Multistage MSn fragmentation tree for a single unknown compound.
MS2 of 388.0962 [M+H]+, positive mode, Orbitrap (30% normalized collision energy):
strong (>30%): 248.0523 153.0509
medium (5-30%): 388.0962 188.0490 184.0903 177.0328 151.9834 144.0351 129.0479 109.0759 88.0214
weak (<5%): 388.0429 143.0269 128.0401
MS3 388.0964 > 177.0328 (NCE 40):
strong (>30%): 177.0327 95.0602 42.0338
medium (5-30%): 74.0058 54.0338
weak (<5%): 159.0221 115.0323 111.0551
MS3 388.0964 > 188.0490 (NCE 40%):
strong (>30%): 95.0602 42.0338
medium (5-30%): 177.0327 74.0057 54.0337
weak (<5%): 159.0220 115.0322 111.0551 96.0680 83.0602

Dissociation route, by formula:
C16H20F2N3O2S2+ -(C10H10F2S)-> C6H10N3O2S+
Identify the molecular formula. C16H19F2N3O2S2
2D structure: c1(S(=O)(=O)N2CCSC(c3cc(F)ccc3F)CC2)cn(C)c(C)n1
